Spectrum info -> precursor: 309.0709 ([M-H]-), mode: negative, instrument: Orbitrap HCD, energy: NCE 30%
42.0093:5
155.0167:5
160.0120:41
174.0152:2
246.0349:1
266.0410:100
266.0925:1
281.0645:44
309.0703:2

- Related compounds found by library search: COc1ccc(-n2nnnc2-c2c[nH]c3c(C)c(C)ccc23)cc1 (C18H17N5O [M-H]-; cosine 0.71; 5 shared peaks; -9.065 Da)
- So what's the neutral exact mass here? 310.0790
- Suggest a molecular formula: C12H9F3N6O
- Functional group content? methoxy; benzene ring; pyrazole; trifluoromethyl
- Which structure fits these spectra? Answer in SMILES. n1(-c2ccc(OC)cc2)nnnc1-c1cn[nH]c1C(F)(F)F
